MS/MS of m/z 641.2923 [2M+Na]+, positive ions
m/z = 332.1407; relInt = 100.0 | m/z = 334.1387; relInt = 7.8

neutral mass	309.1511
formula	C15H23N3O2S
precursor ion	C30H46N6NaO4S2+
instrument	Bruker timsTOF Pro 2
collision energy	40 eV
ccs	262.6
